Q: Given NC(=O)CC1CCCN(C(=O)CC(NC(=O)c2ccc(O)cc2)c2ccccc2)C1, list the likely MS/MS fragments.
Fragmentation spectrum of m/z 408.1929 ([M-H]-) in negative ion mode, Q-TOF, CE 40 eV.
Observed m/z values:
mz 93.035 intensity 0.16 / mz 118.030 intensity 0.04 / mz 136.041 intensity 1.00 / mz 141.103 intensity 0.13 / mz 183.114 intensity 0.04 / mz 224.072 intensity 0.22 / mz 271.145 intensity 0.03
